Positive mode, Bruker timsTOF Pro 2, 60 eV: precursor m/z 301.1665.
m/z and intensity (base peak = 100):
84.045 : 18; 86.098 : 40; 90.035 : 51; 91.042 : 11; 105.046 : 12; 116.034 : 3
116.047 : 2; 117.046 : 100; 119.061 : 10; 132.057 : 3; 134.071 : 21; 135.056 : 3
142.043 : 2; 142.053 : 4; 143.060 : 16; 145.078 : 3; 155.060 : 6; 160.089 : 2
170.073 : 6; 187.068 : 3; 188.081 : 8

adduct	[M+H]+
neutral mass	300.1586
formula	C16H20N4O2
rdbe	9
smiles	CC(C)CN1CC(C(=O)NCc2cncc(C#N)c2)CC1=O
